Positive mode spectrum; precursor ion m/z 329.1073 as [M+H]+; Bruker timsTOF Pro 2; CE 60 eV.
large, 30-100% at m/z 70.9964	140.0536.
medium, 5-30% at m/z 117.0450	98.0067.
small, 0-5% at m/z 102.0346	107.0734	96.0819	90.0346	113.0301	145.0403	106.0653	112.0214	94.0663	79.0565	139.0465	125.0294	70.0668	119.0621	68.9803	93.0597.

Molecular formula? C16H16N4O2S. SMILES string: CC(C)c1nc(CNC(=O)C(=O)Nc2ccc(C#N)cc2)cs1.
